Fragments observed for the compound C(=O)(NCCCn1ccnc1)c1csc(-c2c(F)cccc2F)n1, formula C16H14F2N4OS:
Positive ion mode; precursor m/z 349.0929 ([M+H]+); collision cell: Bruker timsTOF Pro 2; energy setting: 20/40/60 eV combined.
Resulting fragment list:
strong (>30%): 223.9993 281.0573
medium (5-30%): 152.0312 196.0035 223.0145 253.0254 349.0936
weak (<5%): 140.0312 242.0094
CCS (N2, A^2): 183.5
